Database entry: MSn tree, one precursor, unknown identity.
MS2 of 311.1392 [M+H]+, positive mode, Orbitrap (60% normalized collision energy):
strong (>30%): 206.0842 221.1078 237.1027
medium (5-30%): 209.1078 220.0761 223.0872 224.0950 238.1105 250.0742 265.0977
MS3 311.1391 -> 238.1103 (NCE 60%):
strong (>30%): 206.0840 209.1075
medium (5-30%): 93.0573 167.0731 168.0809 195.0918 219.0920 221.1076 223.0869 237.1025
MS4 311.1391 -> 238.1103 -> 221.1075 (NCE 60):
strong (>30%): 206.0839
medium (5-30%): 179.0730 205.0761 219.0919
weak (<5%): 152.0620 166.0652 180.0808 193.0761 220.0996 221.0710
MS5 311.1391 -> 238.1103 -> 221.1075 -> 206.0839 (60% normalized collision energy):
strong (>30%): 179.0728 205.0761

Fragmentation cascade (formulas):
C18H19N2O3+ -(C3H5O2)-> C15H14N2O+ -(HO)-> C15H13N2+ -(CH3)-> C14H10N2+
FORMULA	C18H18N2O3
SMILES	CCOC(=O)c1c(C)[nH]c(C=C2C(=O)Nc3ccccc32)c1C
NAME	VEGF Receptor 2 Kinase Inhibitor I
